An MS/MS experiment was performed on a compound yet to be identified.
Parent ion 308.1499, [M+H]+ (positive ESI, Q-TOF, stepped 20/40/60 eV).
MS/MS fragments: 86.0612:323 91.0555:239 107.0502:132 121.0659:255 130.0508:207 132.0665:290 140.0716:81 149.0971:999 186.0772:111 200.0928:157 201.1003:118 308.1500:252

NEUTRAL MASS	307.1420
PRECURSOR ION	C16H22NO5+
FRAGMENTS	149.0971 C10H13O+, 132.0665 C5H10NO3+, 86.0612 C4H8NO+
FORMULA	C16H21NO5
RDBE	7
GROUPS	carboxylic acid, amide, benzene ring, morpholine
SMILES	CCC(Oc1ccccc1C)C(=O)N1CCOC(C(=O)O)C1
